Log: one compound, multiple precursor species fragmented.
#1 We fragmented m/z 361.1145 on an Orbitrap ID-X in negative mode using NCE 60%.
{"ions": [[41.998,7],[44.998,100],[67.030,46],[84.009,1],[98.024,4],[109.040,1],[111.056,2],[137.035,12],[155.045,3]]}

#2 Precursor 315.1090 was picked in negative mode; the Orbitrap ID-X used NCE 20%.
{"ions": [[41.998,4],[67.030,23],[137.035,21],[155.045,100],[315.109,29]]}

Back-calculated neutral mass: 316.1163 from 361.1145 as [M+HCOO]-, 316.1163 from 315.1090 as [M-H]-.
- Provide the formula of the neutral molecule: C15H16N4O4
- Product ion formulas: from the [M-H]- precursor, 155.045 C6H7N2O3-; 137.035 C6H5N2O2-; 67.030 C3H3N2-; 41.998 CNO-
- Resolved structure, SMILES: O=C1CCC(=O)N1CC(=O)NCC(c1ccco1)n1cccn1
